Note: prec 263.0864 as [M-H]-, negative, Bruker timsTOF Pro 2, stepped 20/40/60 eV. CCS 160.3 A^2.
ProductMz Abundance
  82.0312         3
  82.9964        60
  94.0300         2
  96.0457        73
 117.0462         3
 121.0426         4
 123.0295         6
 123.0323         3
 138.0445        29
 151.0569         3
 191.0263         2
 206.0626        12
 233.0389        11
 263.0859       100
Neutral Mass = 264.0932
Precursor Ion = C13H15N2O2S-
Formula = C13H16N2O2S
Rdbe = 7
Groups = amide; thiophene
Smiles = O=C(NC(CC)c1cccs1)c1c(C)noc1C
